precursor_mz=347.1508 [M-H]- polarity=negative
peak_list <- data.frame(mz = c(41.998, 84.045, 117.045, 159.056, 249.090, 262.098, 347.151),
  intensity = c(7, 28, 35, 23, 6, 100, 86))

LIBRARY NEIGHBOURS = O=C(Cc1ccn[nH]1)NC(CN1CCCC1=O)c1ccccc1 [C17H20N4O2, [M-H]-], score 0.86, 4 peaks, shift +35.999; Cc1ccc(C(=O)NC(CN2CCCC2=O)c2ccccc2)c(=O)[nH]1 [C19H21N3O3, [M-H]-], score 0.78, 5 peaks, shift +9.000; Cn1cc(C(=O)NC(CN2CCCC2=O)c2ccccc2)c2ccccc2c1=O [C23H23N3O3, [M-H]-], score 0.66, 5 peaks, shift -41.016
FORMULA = C20H20N4O2
FRAGMENTS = 262.098 C16H12N3O-; 159.056 C9H7N2O-; 117.045 C7H5N2-; 84.045 C4H6NO-; 41.998 CNO-
SMILES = O=C(NC(CN1CCCC1=O)c1ccccc1)c1cccc2cn[nH]c12
INSTRUMENT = Orbitrap ID-X
COLLISION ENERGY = merged NCE 20/30/60
